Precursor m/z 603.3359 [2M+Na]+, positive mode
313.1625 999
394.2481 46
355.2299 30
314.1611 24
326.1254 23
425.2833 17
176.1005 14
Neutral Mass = 290.1743
Formula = C15H22N4O2
Precursor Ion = C30H44N8NaO4+
Instrument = Bruker timsTOF Pro 2
Collision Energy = stepped 20/40/60 eV
Ccs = 239.1
